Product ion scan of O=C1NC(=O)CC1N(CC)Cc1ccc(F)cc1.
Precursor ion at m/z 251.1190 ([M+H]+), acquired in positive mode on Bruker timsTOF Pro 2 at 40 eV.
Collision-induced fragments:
83.0298; 7
109.0452; 100
